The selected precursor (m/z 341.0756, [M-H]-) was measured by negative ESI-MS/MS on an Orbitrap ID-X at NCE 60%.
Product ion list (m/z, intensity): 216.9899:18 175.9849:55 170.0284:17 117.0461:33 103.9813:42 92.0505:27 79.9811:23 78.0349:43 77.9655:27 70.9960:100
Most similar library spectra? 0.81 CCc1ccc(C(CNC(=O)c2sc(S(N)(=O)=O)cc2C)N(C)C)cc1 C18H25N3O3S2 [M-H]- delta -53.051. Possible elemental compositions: C13H16ClFN6S (-0.3 ppm), C8H19ClF3N4O3P (-1.9 ppm), C10H11FN8O5 (-2.2 ppm), C13H18N4O3S2 (+2.5 ppm); 54 CHNOPSFCl formulas within 5 ppm. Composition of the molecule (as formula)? C13H18N4O3S2. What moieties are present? amide; sulfonamide; thiophene; imidazole. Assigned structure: c1(S(N)(=O)=O)cc(C)c(C(=O)NCCCn2ccnc2C)s1.
